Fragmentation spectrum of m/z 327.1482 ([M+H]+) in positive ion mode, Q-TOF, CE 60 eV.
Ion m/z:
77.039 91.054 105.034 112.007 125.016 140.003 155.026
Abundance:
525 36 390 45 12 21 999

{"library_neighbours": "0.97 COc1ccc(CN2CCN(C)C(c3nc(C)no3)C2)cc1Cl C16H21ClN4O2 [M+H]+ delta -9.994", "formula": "C16H23ClN2O3", "fragments": "155.026 C8H8ClO+; 112.007 C6H5Cl+; 105.034 C7H5O+; 91.054 C7H7+; 77.039 C6H5+", "groups": "amide; methoxy; tertiary amine; benzene ring; pyrrolidine; aryl chloride", "smiles": "CNC(=O)C1(COC)CCCN1Cc1ccc(OC)c(Cl)c1"}
